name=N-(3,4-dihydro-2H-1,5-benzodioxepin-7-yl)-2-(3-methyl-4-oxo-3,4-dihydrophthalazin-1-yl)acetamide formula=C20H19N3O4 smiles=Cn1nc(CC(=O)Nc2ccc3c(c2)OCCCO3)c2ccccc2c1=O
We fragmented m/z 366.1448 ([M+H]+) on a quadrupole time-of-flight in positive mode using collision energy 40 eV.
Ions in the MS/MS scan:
144.0451,0.04[C9H6NO+]  145.0523,0.06[C9H7NO+]  145.0763,0.06[C9H9N2+]  146.0606,0.21[C9H8NO+]  155.0609,0.18[C10H7N2+]  166.0868,0.17[C9H12NO2+]  173.0716,1.00[C10H9N2O+]  201.0662,0.23[C11H9N2O2+]
